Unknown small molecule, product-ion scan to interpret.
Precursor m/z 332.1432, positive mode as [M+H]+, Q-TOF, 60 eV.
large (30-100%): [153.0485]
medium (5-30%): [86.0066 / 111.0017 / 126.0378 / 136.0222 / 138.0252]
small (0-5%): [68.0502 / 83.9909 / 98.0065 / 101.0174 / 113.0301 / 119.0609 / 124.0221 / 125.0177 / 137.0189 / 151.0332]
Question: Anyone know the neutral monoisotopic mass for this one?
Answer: 331.1354
Question: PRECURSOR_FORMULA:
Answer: C17H22N3O2S+
Question: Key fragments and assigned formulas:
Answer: 153.0485 C7H9N2S+, 138.0252 C6H6N2S+, 126.0378 C6H8NS+, 111.0017 C4H3N2S+, 86.0066 C3H4NS+
Question: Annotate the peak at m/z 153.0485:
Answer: C7H9N2S+
Question: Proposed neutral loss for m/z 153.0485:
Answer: C10H13NO2
Question: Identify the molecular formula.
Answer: C17H21N3O2S
Question: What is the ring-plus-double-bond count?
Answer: 9
Question: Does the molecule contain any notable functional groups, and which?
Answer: amide, alcohol, benzene ring, pyrrolidine, thiazole
Question: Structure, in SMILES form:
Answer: C1(C(=O)NCC(O)Cc2ccccc2)CCCN1c1nccs1
